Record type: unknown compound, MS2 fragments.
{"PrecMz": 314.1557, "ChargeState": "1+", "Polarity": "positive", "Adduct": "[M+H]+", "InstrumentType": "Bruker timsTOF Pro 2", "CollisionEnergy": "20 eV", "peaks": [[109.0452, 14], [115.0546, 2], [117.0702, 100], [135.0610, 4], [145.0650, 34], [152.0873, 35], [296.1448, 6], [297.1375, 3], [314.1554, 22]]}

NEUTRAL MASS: 313.1478
PRECURSOR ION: C19H21FNO2+
FRAGMENTS: 296.1448 C19H19FNO+; 152.0873 C9H11FN+; 145.0650 C10H9O+; 135.0610 C9H8F+; 117.0702 C9H9+; 109.0452 C7H6F+
NEUTRAL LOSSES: H2O (water) to 296.1448
FORMULA: C19H20FNO2
GROUPS: amide; alcohol; benzene ring; aryl fluoride
SMILES: O=C(NC(CO)Cc1ccc(F)cc1)C1(c2ccccc2)CC1
